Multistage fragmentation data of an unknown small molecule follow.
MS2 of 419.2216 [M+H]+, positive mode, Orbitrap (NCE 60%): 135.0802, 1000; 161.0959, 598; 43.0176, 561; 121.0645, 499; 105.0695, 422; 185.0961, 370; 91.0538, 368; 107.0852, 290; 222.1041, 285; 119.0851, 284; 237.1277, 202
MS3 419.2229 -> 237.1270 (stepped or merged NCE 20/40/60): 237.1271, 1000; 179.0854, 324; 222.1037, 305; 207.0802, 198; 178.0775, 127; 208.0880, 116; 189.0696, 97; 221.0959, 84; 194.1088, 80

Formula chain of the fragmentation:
C24H32FO5+ -(C7H15FO4)-> C17H17O+
Q: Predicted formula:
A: C24H31FO5
Q: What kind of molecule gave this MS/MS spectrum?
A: Steroids and steroid derivatives / Pregnane steroids
Q: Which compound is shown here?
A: Fluorometholone acetate
Q: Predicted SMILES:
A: CC(=O)OC1(C(C)=O)CCC2C3CC(C)C4=CC(=O)C=CC4(C)C3(F)C(O)CC21C
